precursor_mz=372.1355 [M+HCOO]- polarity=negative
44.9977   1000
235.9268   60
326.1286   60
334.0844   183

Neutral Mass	327.1372
Formula	C21H17N3O
Smiles	O=C(NCc1cnn2ccccc12)c1ccc(-c2ccccc2)cc1
Instrument	Orbitrap ID-X
Collision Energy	merged NCE 15/20/60
